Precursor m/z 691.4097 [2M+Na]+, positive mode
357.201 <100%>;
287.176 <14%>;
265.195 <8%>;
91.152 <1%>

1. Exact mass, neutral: 334.2117
2. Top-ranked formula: C16H26N6O2
3. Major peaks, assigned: 357.201 C16H26N6NaO2+
4. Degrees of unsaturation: 7
5. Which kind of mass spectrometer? Bruker timsTOF Pro 2
6. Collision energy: stepped 20/40/60 eV
